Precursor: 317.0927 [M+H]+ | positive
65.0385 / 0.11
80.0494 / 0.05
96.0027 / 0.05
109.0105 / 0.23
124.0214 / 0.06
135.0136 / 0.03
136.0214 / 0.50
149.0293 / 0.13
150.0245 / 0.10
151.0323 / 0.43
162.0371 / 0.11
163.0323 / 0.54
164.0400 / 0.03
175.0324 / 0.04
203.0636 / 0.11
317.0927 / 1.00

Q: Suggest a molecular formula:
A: C14H15F3N2OS
Q: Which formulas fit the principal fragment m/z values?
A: 203.0636 C11H11N2S+; 163.0323 C8H7N2S+; 162.0371 C9H8NS+; 151.0323 C7H7N2S+; 136.0214 C7H6NS+
Q: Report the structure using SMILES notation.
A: OC(C1CCN(c2nc3ccccc3s2)CC1)C(F)(F)F
Q: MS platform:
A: Orbitrap ID-X, MSn scans merged into one pseudo-MS2
Q: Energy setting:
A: merged NCE 20/40/60
